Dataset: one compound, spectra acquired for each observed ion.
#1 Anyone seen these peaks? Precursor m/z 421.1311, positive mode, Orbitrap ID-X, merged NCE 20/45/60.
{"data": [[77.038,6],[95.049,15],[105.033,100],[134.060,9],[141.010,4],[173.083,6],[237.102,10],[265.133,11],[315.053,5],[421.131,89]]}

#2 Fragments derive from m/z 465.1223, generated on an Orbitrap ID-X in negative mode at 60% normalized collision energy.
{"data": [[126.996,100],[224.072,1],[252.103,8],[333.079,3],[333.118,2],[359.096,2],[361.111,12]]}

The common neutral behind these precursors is 420.1238 from 421.1311 as [M+H]+, 420.1241 from 465.1223 as [M+HCOO]-.
Q: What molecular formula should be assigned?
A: C24H21ClN2O3
Q: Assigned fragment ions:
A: from the [M+H]+ precursor, 265.133 C17H17N2O+, 237.102 C15H13N2O+, 134.060 C8H8NO+, 105.033 C7H5O+, 95.049 C6H7O+
Q: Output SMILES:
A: O=C(COc1ccc(Cl)cc1)Nc1ccc2c(c1)N(C(=O)c1ccccc1)CCC2
Q: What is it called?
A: N-(1-benzoyl-1,2,3,4-tetrahydroquinolin-7-yl)-2-(4-chlorophenoxy)acetamide
